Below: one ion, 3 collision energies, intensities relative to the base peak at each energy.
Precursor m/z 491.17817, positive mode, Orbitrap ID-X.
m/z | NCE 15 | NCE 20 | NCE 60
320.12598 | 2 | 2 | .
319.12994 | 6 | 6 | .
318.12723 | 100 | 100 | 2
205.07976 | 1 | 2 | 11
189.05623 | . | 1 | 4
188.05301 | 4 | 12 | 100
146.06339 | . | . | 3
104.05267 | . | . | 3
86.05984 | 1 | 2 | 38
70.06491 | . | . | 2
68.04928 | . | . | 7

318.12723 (C16H20N3O2S+) rules the low-energy spectrum, and 188.05301 (C11H10NS+) rules the high-energy one.
{"adduct": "[M+H]+", "formula": "C23H30N4O4S2", "smiles": "CC(=O)NC(C(=O)N1CC(O)CC1C(=O)NCc1ccc(-c2scnc2C)cc1)C(C)(C)S"}
